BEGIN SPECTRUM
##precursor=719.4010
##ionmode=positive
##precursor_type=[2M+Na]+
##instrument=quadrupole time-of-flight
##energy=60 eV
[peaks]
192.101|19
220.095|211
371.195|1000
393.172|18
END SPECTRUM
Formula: C19H28N2O4
Fragments: 371.195 C19H28N2NaO4+, 220.095 C10H15NNaO3+
Groups: carboxylic acid; amide; pyrrolidine
Smiles: c1(C(C)(C)C)cnc(CCC(=O)N2C(C(=O)O)CC3CCCCC32)o1
